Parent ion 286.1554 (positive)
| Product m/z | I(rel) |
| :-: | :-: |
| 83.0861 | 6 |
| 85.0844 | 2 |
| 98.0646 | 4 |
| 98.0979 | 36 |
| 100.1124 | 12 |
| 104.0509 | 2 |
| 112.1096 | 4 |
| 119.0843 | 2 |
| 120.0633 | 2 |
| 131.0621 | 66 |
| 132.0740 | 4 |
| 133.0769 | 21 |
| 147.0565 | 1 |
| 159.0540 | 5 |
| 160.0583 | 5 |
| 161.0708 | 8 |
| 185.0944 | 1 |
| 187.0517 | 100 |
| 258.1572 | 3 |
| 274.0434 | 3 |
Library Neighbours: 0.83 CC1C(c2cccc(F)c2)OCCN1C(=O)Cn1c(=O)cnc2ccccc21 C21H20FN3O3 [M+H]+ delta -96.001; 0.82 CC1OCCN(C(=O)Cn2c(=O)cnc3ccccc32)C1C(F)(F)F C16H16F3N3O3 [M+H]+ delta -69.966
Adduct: [M+H]+
Neutral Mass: 285.1477
Formula: C16H19N3O2
Precursor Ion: C16H20N3O2+
Fragments: 187.0517 C10H7N2O2+, 133.0769 C8H9N2+, 131.0621 C8H7N2+, 100.1124 C6H14N+, 98.0979 C6H12N+
Smiles: n1cc(=O)n(CC(=O)N2CCCCCC2)c2ccccc12
Instrument: Bruker timsTOF Pro 2
Collision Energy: 40 eV
Ccs: 170.2
